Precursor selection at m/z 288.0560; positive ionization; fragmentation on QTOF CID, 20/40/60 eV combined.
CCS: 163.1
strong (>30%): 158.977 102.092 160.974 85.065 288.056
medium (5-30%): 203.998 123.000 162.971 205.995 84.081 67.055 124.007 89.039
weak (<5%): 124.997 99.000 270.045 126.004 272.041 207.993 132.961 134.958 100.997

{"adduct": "[M+H]+", "neutral_mass": "287.0480", "candidate_formulas": "C13H15Cl2NO2 (+2.6 ppm), C7H7F2N9S (-9.0 ppm), C10H19Cl2NO2S (-9.2 ppm); 45 CHNOPSFCl formulas within 10 ppm", "formula": "C13H15Cl2NO2", "fragments": "203.998 C8H8Cl2NO+; 158.977 C7H5Cl2+; 123.000 C7H4Cl+; 102.092 C5H12NO+; 85.065 C5H9O+", "name": "2-(2,4-dichlorophenyl)-N-[(oxolan-2-yl)methyl]acetamide", "smiles": "O=C(Cc1ccc(Cl)cc1Cl)NCC1CCCO1"}
